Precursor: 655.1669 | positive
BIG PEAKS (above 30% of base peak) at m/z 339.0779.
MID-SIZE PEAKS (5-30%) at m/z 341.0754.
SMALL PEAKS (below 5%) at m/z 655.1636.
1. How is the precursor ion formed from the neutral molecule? [2M+Na]+
2. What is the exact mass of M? 316.0882
3. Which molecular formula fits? C16H16N2O3S
4. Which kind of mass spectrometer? Bruker timsTOF Pro 2
5. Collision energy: 20 eV
6. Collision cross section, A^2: 251.4
